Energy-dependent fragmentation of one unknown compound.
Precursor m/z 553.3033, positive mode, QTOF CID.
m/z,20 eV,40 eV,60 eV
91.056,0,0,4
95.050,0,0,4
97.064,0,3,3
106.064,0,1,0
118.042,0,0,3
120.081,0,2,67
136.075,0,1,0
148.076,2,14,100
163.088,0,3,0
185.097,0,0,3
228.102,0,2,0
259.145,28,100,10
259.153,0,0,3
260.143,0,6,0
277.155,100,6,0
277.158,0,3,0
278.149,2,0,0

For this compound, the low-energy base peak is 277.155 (C15H21N2O3+) and the high-energy base peak is 148.076 (C9H10NO+).
Q: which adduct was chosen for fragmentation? [2M+H]+
Give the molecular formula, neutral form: C15H20N2O3
Deduced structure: CNC(=O)c1ccc(CNC(=O)C2CC(C)(O)C2)cc1
